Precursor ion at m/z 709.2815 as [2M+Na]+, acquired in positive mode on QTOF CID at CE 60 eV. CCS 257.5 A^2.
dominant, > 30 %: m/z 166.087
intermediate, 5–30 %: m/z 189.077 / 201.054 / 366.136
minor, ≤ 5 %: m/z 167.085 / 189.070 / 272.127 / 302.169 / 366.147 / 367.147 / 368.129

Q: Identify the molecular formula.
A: C16H25NO5S
Q: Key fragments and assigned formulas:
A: 366.136 C16H25NNaO5S+, 166.087 C9H12NO2+
Q: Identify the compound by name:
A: 2-(cyclobutylmethoxy)-N-(4,5-dimethoxy-2-methylphenyl)ethane-1-sulfonamide
Q: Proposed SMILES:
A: COc1cc(C)c(NS(=O)(=O)CCOCC2CCC2)cc1OC
